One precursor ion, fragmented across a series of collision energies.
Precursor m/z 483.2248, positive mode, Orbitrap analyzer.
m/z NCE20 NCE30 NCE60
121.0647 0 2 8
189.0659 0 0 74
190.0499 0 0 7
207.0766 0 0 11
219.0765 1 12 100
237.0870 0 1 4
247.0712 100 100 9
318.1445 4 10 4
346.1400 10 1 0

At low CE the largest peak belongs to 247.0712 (C12H11N2O4+); by high CE, 219.0765 (C11H11N2O3+) is largest.
Ionized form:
[M+H]+
State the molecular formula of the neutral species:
C25H30N4O6
Structural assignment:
COc1cc2ncn(CC(=O)NC(C(=O)NCCc3ccc(O)cc3)C(C)C)c(=O)c2cc1OC
